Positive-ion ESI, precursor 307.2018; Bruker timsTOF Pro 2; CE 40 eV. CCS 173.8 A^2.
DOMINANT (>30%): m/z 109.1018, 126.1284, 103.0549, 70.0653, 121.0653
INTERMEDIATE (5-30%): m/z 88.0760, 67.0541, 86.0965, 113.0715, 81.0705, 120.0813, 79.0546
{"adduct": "[M+H]+", "formula": "C17H26N2O3", "smiles": "CC1(C)CC(NC(=O)NC(CO)c2ccccc2)C(C)(C)O1"}
